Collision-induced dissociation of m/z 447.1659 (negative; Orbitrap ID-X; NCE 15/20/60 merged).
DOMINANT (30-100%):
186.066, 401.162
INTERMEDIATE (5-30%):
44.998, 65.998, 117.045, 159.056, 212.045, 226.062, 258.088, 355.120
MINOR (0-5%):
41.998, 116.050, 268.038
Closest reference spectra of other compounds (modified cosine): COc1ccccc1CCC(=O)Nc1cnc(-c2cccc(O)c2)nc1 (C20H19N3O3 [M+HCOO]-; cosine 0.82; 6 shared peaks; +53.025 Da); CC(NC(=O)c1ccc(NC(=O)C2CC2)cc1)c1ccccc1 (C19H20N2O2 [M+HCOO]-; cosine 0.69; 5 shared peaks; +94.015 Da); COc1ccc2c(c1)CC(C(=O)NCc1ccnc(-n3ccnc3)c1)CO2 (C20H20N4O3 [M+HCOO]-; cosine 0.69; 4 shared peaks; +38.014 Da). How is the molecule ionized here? [M+HCOO]-. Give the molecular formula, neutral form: C23H22N4O3. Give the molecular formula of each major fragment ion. 401.162 C23H21N4O3-; 355.120 C21H15N4O2-; 186.066 C10H8N3O-. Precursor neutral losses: CH2O2 (formic acid from the adduct) to 401.162. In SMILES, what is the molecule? CCOC(=O)c1nn(-c2ccccc2)c(=O)cc1NCCc1c[nH]c2ccccc12.
